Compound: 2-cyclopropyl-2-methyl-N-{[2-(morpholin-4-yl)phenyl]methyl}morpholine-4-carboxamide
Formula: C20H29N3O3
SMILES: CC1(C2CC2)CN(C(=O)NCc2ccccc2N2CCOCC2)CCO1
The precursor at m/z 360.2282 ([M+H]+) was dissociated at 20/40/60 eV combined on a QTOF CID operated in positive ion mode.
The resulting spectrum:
91.0555 (6), 100.0768 (4), 117.0587 (5), 118.0660 (16), 120.0815 (10), 131.0740 (7), 132.0812 (5), 133.0891 (4), 146.0974 (20), 148.1128 (19), 164.1079 (25), 168.1029 (9), 176.1078 (100), 197.1292 (4), 219.1137 (63), 360.2284 (70)
